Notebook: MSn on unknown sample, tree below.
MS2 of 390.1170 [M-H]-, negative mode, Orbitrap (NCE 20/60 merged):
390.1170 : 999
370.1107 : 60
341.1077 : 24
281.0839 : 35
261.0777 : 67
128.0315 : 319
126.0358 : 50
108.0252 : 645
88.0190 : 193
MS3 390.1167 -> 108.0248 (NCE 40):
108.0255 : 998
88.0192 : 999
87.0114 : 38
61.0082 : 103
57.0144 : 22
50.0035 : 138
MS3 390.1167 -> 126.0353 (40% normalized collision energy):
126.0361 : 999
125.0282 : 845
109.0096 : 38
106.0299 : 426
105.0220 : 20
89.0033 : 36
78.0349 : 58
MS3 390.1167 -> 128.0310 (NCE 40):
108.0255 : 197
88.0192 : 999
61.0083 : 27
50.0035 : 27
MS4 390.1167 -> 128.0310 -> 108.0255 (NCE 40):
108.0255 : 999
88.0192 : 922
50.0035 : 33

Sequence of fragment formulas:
C21H14F2N5O- -(C15H11FN4O)-> C6H3FN-
C21H14F2N5O- -(C15H10N4O)-> C6H4F2N- -(FH)-> C6H3FN-
Question: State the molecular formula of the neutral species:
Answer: C21H15F2N5O
Question: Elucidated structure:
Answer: Nc1ccc(F)c(C(=O)c2c[nH]c3ncc(-c4cnc(C5CC5)nc4)cc23)c1F
